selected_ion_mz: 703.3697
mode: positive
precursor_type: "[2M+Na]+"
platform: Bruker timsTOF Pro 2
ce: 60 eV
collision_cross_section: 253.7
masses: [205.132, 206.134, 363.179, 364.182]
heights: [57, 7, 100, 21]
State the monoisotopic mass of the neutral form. 340.1899
Anyone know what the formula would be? C19H24N4O2
functional_groups: lactam; nitrile; urea; benzene ring; piperidine
Putative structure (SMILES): N#Cc1cccc(CNC(=O)N2CCC(N3CCCCC3=O)CC2)c1
Give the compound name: N-[(3-cyanophenyl)methyl]-2-oxo-[1,4'-bipiperidine]-1'-carboxamide
